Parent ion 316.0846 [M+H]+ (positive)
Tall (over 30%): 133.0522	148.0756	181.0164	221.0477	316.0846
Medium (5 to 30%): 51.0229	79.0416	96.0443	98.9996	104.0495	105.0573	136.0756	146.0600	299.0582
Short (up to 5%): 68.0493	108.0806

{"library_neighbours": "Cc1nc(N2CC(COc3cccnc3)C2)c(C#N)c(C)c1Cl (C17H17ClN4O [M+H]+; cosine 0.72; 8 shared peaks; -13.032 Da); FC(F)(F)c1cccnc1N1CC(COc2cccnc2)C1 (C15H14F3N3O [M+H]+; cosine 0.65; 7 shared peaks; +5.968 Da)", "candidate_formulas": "C16H14ClN3O2 (-0.4 ppm), C13H18Cl2F3N (+1.5 ppm), C8H18ClN5O4S (+1.7 ppm), C11H14ClF4N3O (+3.7 ppm), C13H15ClFN3O3 (-4.0 ppm); 24 CHNOPSFCl formulas within 5 ppm", "formula": "C16H14ClN3O2", "groups": "benzene ring; pyridine; aryl chloride", "name": "5-chloro-2-{3-[(pyridin-3-yloxy)methyl]azetidin-1-yl}-1,3-benzoxazole", "smiles": "c1ccncc1OCC1CN(c2nc3cc(Cl)ccc3o2)C1", "instrument": "Orbitrap ID-X, MSn scans merged into one pseudo-MS2", "collision_energy": "NCE 20/30/40/60 merged"}
